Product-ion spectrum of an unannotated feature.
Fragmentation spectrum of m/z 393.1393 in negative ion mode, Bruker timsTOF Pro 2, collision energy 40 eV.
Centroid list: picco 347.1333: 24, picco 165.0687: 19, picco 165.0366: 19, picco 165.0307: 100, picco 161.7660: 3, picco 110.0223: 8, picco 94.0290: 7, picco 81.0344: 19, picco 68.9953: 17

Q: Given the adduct [M+HCOO]-, what is the neutral mass? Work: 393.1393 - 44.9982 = 348.1411 Da.
Of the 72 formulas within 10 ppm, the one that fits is C14H19F3N4O3 (+0.5 ppm, RDBE 6).
Consistent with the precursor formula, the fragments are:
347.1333 C14H18F3N4O3-, loss of formic acid from the adduct (CH2O2)
165.0307 C7H5N2O3-, loss of C8H15F3N2O2
110.0223 C3H3F3N-, loss of C12H17N3O5
94.0290 C5H4NO-, loss of C10H16F3N3O4
81.0344 C5H5O-, loss of C10H15F3N4O4
68.9953 CF3-, loss of C14H20N4O5
With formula C14H19F3N4O3, the structure that explains the spectrum is CC(N1CCN(C(=O)NCc2ccc(C(N)=O)o2)CC1)C(F)(F)F.
